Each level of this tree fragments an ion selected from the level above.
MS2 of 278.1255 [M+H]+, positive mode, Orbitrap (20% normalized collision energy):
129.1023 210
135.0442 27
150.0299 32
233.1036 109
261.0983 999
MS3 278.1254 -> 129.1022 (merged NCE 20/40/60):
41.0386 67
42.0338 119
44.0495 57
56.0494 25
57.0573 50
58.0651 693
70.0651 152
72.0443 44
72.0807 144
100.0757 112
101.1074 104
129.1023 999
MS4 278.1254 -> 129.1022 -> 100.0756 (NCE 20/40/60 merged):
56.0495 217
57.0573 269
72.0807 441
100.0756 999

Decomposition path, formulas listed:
C12H16N5O3+ -(C6H3N3O2)-> C6H13N2O+ -(CH3N)-> C5H10NO+
1. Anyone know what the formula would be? C12H15N5O3
2. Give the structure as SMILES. CC1CN(C(=O)c2nccnc2C(N)=O)CC(=O)N1C
